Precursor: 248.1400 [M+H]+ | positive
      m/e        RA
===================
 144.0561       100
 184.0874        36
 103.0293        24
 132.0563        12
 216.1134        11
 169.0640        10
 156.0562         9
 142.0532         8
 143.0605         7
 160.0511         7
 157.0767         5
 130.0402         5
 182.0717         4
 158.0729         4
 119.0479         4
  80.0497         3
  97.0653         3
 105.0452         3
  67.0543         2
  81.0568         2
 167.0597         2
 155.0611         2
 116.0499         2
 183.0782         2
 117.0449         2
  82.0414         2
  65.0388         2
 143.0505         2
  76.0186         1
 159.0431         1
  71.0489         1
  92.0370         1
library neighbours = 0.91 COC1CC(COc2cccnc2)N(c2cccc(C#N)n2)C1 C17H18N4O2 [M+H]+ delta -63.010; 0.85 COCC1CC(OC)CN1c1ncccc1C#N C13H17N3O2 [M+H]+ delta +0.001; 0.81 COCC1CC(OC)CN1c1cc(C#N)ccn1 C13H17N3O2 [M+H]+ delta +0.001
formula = C13H17N3O2
fragments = 216.1134 C12H14N3O+; 184.0874 C11H10N3+; 144.0561 C8H6N3+; 132.0563 C7H6N3+; 103.0293 C6H3N2+
groups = methoxy; nitrile; pyridine; pyrrolidine
smiles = COCC1CC(OC)CN1c1ccc(C#N)cn1
instrument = Bruker timsTOF Pro 2
collision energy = 40 eV
ccs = 156.4
